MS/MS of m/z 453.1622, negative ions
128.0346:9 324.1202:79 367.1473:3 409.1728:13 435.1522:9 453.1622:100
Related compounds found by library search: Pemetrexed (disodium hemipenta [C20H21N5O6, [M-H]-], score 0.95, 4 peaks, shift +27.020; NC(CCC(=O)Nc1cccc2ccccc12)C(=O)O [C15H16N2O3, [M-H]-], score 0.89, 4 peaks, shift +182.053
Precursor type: [M-H]-
What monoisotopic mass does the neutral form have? 454.1713
What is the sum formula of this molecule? C20H22N8O5
What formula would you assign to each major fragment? 435.1522 C20H19N8O4-, 409.1728 C19H21N8O3-, 128.0346 C5H6NO3-
Which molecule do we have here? methotrexate
Tentative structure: CN(Cc1cnc2nc(N)nc(N)c2n1)c1ccc(C(=O)NC(CCC(=O)O)C(=O)O)cc1
Which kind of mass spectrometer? Orbitrap ID-X
Collision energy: 20% (normalized)
